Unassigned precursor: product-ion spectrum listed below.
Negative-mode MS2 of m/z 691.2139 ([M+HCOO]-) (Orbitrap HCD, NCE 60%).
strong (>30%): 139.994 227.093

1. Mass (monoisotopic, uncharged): 646.2163
2. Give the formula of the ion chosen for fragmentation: C31H40ClN6O6S2-
3. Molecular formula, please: C30H39ClN6O4S2
4. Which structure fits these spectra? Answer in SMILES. CNc1nccc(CN(C2CCC(N)CC2)S(=O)(=O)c2ccc(S(=O)(=O)N(Cc3ccc(Cl)cc3)C3CCCC3)cc2)n1
5. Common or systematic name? Deltasonamide 2
